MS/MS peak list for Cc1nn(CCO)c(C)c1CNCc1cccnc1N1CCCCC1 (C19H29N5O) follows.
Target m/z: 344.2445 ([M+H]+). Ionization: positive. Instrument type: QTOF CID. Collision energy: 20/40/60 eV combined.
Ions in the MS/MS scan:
strong (>30%): 109.076 [C6H9N2+] 153.103 [C8H13N2O+]
medium (5-30%): 147.092 [C9H11N2+] 175.123 [C11H15N2+]
weak (<5%): 68.049 [C4H6N+]
Ion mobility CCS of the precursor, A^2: 179.4
